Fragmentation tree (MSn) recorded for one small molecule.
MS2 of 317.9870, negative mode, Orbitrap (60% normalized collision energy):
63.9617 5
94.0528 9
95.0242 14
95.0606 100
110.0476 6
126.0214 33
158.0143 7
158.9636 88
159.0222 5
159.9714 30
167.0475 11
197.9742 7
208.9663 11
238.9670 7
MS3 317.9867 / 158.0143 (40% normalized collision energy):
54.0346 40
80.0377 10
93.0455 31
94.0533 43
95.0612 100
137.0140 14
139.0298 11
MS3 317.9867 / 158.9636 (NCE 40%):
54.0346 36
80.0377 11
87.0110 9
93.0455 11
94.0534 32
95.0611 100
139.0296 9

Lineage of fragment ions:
C11H10Cl2N3O2S-, minus C5H7N2O2S gives C6H3Cl2N-
Adduct	[M-H]-
Formula	C11H11Cl2N3O2S
Smiles	Cc1nn(C)cc1S(=O)(=O)Nc1ccc(Cl)c(Cl)c1
Name	N-(3,4-dichlorophenyl)-1,3-dimethyl-1H-pyrazole-4-sulfonamide
